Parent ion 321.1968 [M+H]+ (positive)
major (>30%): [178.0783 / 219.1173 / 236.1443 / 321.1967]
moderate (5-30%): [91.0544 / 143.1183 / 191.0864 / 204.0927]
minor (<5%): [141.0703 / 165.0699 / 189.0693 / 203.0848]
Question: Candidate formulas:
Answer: C21H24N2O (+2.1 ppm), C13H25F5N2O (+2.6 ppm), C11H22F2N8O (+3.3 ppm), C17H30ClFO2 (-7.2 ppm), C15H29ClN2O3 (+8.9 ppm); 19 CHNOPSFCl formulas within 10 ppm
Question: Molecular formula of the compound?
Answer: C21H24N2O
Question: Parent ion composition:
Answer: C21H25N2O+
Question: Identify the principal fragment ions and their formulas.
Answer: 236.1443 C17H18N+, 219.1173 C17H15+, 178.0783 C14H10+
Question: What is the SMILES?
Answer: CCCNC(=O)NCC1CC2c3ccccc3C1c1ccccc12
Question: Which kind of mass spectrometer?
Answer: Bruker timsTOF Pro 2
Question: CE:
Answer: 20/40/60 eV combined
Question: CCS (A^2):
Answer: 179.4
